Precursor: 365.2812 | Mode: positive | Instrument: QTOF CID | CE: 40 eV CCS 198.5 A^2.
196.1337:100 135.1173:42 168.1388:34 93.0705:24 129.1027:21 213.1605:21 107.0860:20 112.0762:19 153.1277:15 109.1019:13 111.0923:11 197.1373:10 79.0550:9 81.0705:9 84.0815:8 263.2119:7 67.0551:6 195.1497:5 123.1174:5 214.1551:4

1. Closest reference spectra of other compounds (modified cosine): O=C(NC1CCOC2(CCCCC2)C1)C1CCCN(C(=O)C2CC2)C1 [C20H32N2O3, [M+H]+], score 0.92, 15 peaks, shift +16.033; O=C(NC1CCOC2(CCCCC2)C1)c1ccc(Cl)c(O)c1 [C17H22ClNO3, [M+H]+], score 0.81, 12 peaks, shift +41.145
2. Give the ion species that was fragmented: [M+H]+
3. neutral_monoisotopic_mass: 364.2726
4. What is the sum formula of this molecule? C21H36N2O3
5. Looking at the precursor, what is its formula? C21H37N2O3+
6. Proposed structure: CC(C)(C)C(=O)N1CCCC(C(=O)NC2CCOC3(CCCCC3)C2)C1
